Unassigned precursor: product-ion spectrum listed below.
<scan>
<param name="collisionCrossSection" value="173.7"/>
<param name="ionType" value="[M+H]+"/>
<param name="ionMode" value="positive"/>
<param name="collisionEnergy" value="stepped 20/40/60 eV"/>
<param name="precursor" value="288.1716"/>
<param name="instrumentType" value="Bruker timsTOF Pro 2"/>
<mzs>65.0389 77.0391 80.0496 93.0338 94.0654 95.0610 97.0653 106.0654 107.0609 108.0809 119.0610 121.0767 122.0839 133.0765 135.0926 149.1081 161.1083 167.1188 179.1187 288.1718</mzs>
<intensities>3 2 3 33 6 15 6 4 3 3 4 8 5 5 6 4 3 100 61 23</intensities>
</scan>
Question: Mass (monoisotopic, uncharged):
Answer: 287.1634
Question: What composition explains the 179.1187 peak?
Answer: C10H15N2O+
Question: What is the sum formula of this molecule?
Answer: C16H21N3O2
Question: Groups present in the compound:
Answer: amide; pyrazole; alkyne
Question: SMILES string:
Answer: Cn1nccc1C1OCCCC1CNC(=O)C#CC1CC1
